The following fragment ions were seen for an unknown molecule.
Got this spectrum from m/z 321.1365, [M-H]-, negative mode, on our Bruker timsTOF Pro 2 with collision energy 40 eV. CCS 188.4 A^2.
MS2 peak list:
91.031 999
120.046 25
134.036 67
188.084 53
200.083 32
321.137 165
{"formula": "C18H18N4O2", "groups": "amide, nitrile, benzene ring, piperidine", "smiles": "N#Cc1c[nH]c(C(=O)NC2CCN(C(=O)c3ccccc3)CC2)c1", "name": "N-(1-benzoylpiperidin-4-yl)-4-cyano-1H-pyrrole-2-carboxamide"}
